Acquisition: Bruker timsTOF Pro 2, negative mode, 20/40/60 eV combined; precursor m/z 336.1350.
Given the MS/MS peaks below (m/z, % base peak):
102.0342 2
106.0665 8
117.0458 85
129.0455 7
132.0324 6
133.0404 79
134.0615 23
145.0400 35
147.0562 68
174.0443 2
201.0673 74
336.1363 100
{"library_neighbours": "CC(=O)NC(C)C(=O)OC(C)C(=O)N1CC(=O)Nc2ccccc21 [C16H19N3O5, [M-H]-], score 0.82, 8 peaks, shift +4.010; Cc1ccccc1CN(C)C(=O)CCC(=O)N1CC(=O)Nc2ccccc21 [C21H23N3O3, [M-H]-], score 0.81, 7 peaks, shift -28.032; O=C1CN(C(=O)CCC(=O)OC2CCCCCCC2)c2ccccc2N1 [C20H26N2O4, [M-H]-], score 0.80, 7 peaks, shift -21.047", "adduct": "[M-H]-", "candidate_formulas": "C19H19N3O3 (-1.1 ppm), C14H19F4N3O2 (+2.8 ppm), C20H17F2N3 (+9.6 ppm); 51 CHNOPSFCl formulas within 10 ppm", "formula": "C19H19N3O3", "fragments": "201.0673 C11H9N2O2-, 147.0562 C8H7N2O-, 145.0400 C8H5N2O-, 134.0615 C8H8NO-, 133.0404 C7H5N2O-, 129.0455 C8H5N2-, 117.0458 C7H5N2-, 106.0665 C7H8N-", "smiles": "C1OCc2ccc(NC(C)C(=O)N3CC(=O)Nc4ccccc43)cc21"}
